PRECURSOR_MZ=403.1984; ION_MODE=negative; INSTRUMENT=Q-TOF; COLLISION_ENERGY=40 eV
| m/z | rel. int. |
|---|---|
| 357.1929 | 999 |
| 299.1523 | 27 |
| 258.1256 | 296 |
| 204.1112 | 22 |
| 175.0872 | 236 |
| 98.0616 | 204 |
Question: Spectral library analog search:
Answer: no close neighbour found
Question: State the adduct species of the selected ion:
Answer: [M+HCOO]-
Question: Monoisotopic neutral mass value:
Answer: 358.2005
Question: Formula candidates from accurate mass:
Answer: C19H26N4O3 (-0.8 ppm), C13H32Cl2N6O (-3.5 ppm), C18H31ClN2O3 (-5.9 ppm); 47 CHNOPSFCl formulas within 10 ppm
Question: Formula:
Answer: C19H26N4O3
Question: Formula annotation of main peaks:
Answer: 357.1929 C19H25N4O3-; 258.1256 C14H16N3O2-; 175.0872 C10H11N2O-
Question: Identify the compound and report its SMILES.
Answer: CC(CNC(=O)c1ccc2c(c1)NC(=O)CCN2C)N1CCCCC1=O
